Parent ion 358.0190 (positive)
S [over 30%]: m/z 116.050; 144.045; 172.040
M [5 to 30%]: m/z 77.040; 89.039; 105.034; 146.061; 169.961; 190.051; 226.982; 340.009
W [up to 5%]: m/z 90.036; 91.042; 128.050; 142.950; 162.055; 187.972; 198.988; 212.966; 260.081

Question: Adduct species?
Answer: [M+H]+
Question: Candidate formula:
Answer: C16H12BrN3O2
Question: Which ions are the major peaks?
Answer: 172.040 C10H6NO2+, 144.045 C9H6NO+, 116.050 C8H6N+
Question: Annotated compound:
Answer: N-(3-bromo-5-methylpyridin-2-yl)-2-phenyl-1,3-oxazole-4-carboxamide
Question: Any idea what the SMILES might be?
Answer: Cc1cnc(NC(=O)c2coc(-c3ccccc3)n2)c(Br)c1
Question: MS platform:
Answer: Bruker timsTOF Pro 2
Question: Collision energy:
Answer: 40 eV
Question: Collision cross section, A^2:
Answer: 172.3
